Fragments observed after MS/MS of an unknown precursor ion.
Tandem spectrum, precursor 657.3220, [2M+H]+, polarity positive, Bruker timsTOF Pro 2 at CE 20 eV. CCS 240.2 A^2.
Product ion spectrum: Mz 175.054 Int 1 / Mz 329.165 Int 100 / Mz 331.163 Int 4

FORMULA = C14H24N4O3S
SMILES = CC(C)n1cnc(S(=O)(=O)N2C(C)C(=O)N(C)C(C)C2C)c1
